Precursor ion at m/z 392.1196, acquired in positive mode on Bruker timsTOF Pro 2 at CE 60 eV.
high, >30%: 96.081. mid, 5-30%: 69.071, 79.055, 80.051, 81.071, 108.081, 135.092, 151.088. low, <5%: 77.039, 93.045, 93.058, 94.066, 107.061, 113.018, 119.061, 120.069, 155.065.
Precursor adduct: [M+H]+. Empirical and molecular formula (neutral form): C17H18FN5O3S. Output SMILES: n1c(S(=O)(=O)Nc2noc(Cc3ccc(F)cc3)n2)cn2c1CCCC2C.
